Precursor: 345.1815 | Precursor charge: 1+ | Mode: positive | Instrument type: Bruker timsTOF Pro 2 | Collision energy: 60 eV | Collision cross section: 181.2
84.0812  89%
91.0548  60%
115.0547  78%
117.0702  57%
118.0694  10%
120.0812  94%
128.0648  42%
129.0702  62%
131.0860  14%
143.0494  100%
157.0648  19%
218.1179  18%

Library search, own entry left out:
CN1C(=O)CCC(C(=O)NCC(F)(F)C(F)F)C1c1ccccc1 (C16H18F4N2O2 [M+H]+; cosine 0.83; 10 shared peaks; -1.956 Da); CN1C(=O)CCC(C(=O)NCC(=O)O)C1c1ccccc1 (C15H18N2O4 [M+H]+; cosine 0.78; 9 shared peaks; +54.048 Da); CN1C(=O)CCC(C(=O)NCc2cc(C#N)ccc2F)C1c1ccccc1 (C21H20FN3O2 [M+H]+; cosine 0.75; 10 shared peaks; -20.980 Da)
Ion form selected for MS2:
[M+H]+
Which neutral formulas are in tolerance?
C19H24N2O4 (+1.8 ppm), C11H28N4O6S (+3.7 ppm), C12H21FN8O3 (+6.3 ppm), C14H30F2N2OS2 (-7.4 ppm), C24H24O2 (-9.9 ppm); 52 CHNOPSFCl formulas within 10 ppm
Neutral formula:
C19H24N2O4
Fragmentation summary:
157.0648 C11H9O+; 143.0494 C10H7O+; 129.0702 C10H9+; 120.0812 C8H10N+; 117.0702 C9H9+; 115.0547 C9H7+; 91.0548 C7H7+; 84.0812 C5H10N+
Give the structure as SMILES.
CN1C(=O)CCC(C(=O)N2CCCC(C(=O)O)C2)C1c1ccccc1
